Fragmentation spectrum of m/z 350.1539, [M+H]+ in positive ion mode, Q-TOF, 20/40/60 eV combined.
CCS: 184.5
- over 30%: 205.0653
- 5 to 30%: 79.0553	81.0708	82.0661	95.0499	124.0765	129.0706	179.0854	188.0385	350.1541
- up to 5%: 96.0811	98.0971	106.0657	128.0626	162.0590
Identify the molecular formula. C17H23N3O3S. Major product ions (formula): 124.0765 C7H10NO+; 82.0661 C5H8N+; 81.0708 C6H9+. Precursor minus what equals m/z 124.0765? C10H14N2O2S. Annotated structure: NS(=O)(=O)CC1CCN(C(=O)NC2C3Cc4ccccc4C32)CC1.
